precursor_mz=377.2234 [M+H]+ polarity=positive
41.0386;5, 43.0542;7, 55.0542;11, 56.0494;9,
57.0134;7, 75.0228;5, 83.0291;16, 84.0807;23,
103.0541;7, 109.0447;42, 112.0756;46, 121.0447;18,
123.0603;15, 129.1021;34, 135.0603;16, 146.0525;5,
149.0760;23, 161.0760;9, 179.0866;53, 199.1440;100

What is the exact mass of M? 376.2162
Formula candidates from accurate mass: C21H29FN2O3 (-0.3 ppm), C19H31F3N2S (+0.3 ppm), C11H27F3N8O3 (+0.8 ppm), C21H32ClF3 (+4.4 ppm); 23 CHNOPSFCl formulas within 5 ppm
MolecularFormula: C21H29FN2O3
Is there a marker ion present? 109.0447 = fluorobenzyl, 84.0807 = tetrahydropyridinium (piperidine type)
Any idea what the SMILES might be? CC(C)C(=O)N1CCC(C(=O)NC2(c3ccc(F)cc3)CCOCC2)CC1
Instrument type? Orbitrap ID-X, MSn scans merged into one pseudo-MS2
Collision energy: stepped or merged NCE 20/30/40/60
